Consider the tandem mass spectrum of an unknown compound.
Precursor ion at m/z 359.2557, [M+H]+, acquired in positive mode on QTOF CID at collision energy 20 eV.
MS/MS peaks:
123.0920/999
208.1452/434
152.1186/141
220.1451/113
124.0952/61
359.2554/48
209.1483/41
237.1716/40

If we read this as [M+H]+, the neutral should be 359.2557 - 1.0073 = 358.2484 Da.
Accurate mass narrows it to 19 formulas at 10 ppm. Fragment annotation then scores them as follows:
C19H30N6O +0.9 ppm, 94%
C16H31FN6O2 -2.3 ppm, 88%
C17H35N4O2P -3.7 ppm, 90%
C18H34N2O5 +4.6 ppm, 90%
C16H34N6OS -8.5 ppm, 88%
Best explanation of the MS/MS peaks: C19H30N6O (+0.9 ppm, RDBE 8).
The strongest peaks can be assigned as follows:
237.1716 C12H21N4O+, loss of C7H10N2
220.1451 C12H18N3O+, loss of C7H13N3
208.1452 C11H18N3O+, loss of C8H13N3
152.1186 C8H14N3+, loss of C11H17N3O
123.0920 C7H11N2+, loss of C12H20N4O
Fragment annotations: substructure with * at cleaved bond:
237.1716 *NCC1CCC(=O)N(CC)C1c1cnn(C)c1
220.1451 *CC1CCC(=O)N(CC)C1c1cnn(C)c1
208.1452 *C1CCC(=O)N(CC)C1c1cnn(C)c1
152.1186 *CNC(C)c1cc(C)n(C)n1
Correct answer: C1CC(CNC(C)c2cc(C)n(C)n2)C(c2cnn(C)c2)N(CC)C1=O with formula C19H30N6O
